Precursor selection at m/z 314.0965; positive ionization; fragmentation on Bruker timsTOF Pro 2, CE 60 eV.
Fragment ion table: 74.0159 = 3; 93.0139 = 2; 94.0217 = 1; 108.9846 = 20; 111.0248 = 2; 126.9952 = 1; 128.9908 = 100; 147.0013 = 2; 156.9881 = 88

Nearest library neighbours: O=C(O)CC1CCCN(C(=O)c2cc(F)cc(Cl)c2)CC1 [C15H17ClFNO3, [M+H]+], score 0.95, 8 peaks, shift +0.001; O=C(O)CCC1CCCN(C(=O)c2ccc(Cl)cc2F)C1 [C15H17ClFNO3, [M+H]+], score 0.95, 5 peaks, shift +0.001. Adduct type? [M+H]+. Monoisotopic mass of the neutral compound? 313.0881. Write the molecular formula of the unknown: C15H17ClFNO3. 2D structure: O=C(O)CCC1CCCN(C(=O)c2cc(Cl)ccc2F)C1.
